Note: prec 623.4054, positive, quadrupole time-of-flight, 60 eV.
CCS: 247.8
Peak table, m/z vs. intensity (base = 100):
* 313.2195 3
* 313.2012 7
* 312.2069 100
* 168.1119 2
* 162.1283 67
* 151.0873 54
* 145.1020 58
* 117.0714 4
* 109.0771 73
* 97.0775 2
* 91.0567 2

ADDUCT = [2M+H]+
FORMULA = C19H25N3O
DIAGNOSTIC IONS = 91.0567 = benzyl/tropylium
SMILES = Cc1n[nH]c(C)c1CCC(=O)N1CC(C)CC1c1ccccc1
NAME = 3-(3,5-dimethyl-1H-pyrazol-4-yl)-1-(4-methyl-2-phenylpyrrolidin-1-yl)propan-1-one
